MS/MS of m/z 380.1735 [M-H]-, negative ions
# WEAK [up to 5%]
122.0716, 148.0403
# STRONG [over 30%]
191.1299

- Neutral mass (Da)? 381.1801
- Best-fit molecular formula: C20H23N5O3
- Annotated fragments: 191.1299 C10H15N4-
- Deduced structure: O=C(CN1C(=O)COc2ccccc21)N1CCCC(c2n[nH]c(C3CC3)n2)C1
- Instrument: Bruker timsTOF Pro 2
- Collision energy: 40 eV
- CCS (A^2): 190.5
